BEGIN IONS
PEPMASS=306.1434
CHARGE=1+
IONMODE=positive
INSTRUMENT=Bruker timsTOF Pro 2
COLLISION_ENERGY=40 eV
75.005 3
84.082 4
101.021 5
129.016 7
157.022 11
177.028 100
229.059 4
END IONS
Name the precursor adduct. [M+H]+. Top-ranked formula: C13H18F3N3O2. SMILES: CCOC1CC(N(C)C(=O)c2[nH]nc(C(F)(F)F)c2C)C1.
